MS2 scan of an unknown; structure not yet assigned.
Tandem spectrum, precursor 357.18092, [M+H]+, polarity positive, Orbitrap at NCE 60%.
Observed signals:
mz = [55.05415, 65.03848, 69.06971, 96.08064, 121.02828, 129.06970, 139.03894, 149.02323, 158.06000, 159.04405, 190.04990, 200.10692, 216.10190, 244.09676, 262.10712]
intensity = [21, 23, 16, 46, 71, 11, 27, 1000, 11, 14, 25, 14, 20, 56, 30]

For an [M+H]+ ion, the uncharged species has mass 357.18092 - 1.0073 = 356.1736 Da.
Tolerance 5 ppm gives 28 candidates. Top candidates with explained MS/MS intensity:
C20H24N2O4 +0.1 ppm, 100%
C14H25N6O3P +3.0 ppm, 94%
C13H21FN8O3 +4.4 ppm, 98%
Fragments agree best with C20H24N2O4, which has 10 rings plus double bonds and a +0.1 ppm error.
Here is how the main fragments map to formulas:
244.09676 C14H14NO3+, loss of C6H11NO
121.02828 C7H5O2+, loss of C13H20N2O2
96.08064 C6H10N+, loss of C14H15NO4
Result: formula C20H24N2O4, SMILES O=C1CCCCCN1C(=O)c1cccc(C(=O)N2CCCCCC2=O)c1
Chemical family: Benzoic acids and derivatives
